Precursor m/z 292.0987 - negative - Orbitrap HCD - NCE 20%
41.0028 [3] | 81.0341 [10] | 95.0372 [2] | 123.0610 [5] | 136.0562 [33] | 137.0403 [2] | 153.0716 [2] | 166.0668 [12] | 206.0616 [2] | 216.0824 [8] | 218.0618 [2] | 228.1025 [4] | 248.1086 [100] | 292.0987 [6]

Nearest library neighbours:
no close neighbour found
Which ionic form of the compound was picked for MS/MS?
[M-H]-
Molecular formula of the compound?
C15H16FNO4
Deduce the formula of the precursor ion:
C15H15FNO4-
What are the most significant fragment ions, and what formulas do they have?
248.1086 C14H15FNO2-, 216.0824 C13H11FNO-, 136.0562 C8H7FN-, 123.0610 C8H8F-, 81.0341 C5H5O-
Annotation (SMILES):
COc1ccc(C(C)NCc2ccc(C(=O)O)o2)cc1F
